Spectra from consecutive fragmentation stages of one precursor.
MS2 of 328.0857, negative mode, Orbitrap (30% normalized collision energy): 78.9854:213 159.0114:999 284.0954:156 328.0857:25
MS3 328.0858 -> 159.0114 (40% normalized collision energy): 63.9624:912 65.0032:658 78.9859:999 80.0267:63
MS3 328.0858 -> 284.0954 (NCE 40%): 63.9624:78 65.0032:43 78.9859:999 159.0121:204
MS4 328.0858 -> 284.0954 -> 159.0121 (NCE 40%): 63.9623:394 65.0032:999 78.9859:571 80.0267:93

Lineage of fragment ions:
C14H18NO6S- -(C8H11NO3)-> C6H7O3S-
C14H18NO6S- -(CO2)-> C13H18NO4S- -(C7H11NO)-> C6H7O3S-
1. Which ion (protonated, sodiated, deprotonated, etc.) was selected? [M-H]-
2. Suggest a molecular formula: C14H19NO6S
3. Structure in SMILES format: Cc1oc(C(=O)N2CCCCC2CC(=O)O)cc1S(C)(=O)=O
